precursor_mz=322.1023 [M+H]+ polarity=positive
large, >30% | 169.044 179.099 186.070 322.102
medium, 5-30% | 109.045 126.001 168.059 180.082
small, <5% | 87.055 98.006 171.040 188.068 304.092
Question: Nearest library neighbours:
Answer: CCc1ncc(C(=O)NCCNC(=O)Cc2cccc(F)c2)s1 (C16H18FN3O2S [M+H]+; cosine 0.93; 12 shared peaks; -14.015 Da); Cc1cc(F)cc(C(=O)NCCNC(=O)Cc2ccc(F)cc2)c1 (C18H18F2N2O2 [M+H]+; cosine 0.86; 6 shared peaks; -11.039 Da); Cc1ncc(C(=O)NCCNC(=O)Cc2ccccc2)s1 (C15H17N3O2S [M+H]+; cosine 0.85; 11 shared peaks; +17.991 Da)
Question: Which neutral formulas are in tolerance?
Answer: C15H16FN3O2S (+0.9 ppm), C9H19Cl2F2N5O (+4.8 ppm), C7H12F5N7O2 (-7.0 ppm), C9H21ClFN3O4S (+7.8 ppm); 61 CHNOPSFCl formulas within 10 ppm
Question: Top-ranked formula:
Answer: C15H16FN3O2S
Question: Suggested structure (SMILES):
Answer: c1cc(CC(=O)NCCNC(=O)c2cnc(C)s2)ccc1F
Question: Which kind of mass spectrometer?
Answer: Bruker timsTOF Pro 2
Question: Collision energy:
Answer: 20 eV
Question: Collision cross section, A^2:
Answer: 163.7
